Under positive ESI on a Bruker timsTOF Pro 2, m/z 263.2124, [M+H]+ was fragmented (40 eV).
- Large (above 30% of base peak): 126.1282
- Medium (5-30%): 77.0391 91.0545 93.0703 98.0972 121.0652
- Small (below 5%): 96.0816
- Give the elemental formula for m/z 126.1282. C8H16N+
- Which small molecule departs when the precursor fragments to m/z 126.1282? C8H11NO
- List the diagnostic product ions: 91.0545 = benzyl/tropylium; 77.0391 = phenyl
- Formula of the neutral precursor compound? C16H26N2O
- Functional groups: alcohol; secondary amine; tertiary amine; benzene ring; piperidine
- Record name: [4-({[(1,4-dimethylpiperidin-4-yl)methyl]amino}methyl)phenyl]methanol
- Best-matching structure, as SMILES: CN1CCC(C)(CNCc2ccc(CO)cc2)CC1
